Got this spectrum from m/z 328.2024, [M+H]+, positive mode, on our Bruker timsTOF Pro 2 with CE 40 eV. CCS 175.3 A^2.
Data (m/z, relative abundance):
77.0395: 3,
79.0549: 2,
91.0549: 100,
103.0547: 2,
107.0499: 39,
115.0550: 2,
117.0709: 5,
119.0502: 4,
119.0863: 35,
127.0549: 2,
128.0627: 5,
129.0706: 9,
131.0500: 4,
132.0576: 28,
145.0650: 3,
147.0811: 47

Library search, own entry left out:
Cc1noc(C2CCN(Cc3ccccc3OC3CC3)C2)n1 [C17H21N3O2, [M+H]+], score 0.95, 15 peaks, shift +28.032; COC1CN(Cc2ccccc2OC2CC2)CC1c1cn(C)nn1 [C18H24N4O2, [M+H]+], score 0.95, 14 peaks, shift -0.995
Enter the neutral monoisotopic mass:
327.1947
Possible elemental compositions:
C11H27ClFN7O (+0.5 ppm), C19H25N3O2 (+1.4 ppm), C15H31ClFNO3 (-7.7 ppm); 27 CHNOPSFCl formulas within 10 ppm
Which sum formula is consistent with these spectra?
C19H25N3O2
Precursor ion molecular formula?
C19H26N3O2+
Diagnostic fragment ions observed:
91.0549 = benzyl/tropylium, 77.0395 = phenyl
Putative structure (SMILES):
Cc1nnc(C2CCCN(Cc3ccccc3OC3CC3)C2C)o1
Can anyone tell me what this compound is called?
(2S,3S)-1-[(2-cyclopropoxyphenyl)methyl]-2-methyl-3-(5-methyl-1,3,4-oxadiazol-2-yl)piperidine
